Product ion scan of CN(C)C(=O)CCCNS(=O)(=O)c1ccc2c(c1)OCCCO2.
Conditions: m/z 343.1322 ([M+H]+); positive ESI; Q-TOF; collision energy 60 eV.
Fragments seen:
strong (>30%): 114.0921 [C6H12NO+] 107.0136 [C6H3O2+] 72.0456 [C3H6NO+]
medium (5-30%): 149.0598 [C9H9O2+] 121.0286 [C7H5O2+] 113.1082 [C6H13N2+] 91.0551 [C7H7+] 77.0395 [C6H5+]
weak (<5%): 168.9962 [C7H5O3S+] 137.0231 108.0215 [C6H4O2+] 103.0552 [C8H7+] 93.0702 [C7H9+] 93.0345 [C6H5O+] 79.0553 [C6H7+] 79.0193 [C5H3O+]
CCS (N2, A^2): 181.5
